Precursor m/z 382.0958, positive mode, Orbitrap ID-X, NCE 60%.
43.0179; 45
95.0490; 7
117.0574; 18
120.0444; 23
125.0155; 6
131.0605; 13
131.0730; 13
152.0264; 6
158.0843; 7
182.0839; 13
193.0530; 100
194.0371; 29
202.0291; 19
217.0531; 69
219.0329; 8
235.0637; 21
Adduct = [M+H]+
Formula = C20H16ClN3O3
Precursor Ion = C20H17ClN3O3+
Smiles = CC(=O)C1=NN(c2cccc(Cl)c2C)C2C(=O)N(c3ccccc3)C(=O)C12
